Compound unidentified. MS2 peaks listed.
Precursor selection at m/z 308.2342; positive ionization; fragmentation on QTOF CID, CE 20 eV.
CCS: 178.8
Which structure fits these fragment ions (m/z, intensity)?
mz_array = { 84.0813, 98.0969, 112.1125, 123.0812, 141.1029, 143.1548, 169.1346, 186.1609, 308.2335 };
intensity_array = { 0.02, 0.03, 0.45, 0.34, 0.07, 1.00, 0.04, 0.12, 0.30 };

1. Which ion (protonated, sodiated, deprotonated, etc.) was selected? [M+H]+
2. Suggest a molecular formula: C17H29N3O2
3. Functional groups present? tertiary amine, urea, furan
4. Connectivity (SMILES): o1c(C)cc(C(C)NC(=O)N(C)CC2(N(C)C)CCC2)c1C
